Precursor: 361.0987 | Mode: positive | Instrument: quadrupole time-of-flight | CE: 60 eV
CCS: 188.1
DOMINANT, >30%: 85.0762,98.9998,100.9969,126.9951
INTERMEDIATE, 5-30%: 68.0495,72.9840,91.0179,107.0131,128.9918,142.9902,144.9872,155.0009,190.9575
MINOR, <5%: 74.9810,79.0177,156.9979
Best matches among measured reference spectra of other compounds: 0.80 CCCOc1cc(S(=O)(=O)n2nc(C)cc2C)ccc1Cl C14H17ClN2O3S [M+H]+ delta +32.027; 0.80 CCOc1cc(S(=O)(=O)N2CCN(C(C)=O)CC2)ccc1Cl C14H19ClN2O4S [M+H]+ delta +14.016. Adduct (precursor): [M+H]+. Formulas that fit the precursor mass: C15H21ClN2O4S (+1.0 ppm), C13H18ClFN6OS (-5.9 ppm), C10H21FN4O5S2 (-6.4 ppm), C21H13F5 (-6.4 ppm), C18H23Cl2FS (+9.1 ppm); 125 CHNOPSFCl formulas within 10 ppm. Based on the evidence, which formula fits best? C15H21ClN2O4S. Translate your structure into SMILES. CCCOc1cc(S(=O)(=O)N2CCN(C(C)=O)CC2)ccc1Cl.
